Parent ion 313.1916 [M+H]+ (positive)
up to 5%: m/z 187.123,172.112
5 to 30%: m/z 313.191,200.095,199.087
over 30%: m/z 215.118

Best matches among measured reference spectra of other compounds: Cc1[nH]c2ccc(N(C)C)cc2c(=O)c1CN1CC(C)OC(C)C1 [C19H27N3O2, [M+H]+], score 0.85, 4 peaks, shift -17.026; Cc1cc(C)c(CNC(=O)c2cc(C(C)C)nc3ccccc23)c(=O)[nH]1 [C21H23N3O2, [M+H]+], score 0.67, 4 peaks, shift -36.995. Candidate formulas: C19H24N2O2 (+1.7 ppm), C16H25FN2O3 (-1.9 ppm), C14H30FO4P (-7.2 ppm); 26 CHNOPSFCl formulas within 10 ppm. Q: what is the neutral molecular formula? C19H24N2O2. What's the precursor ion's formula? C19H25N2O2+. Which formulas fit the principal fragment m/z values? 215.118 C13H15N2O+, 200.095 C12H12N2O+, 199.087 C12H11N2O+. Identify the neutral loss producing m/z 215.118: C6H10O. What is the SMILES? CC(C)c1cc(C(=O)NC2(C)CCOCC2)c2ccccc2n1. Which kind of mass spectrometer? Bruker timsTOF Pro 2. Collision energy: 40 eV. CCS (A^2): 183.4.
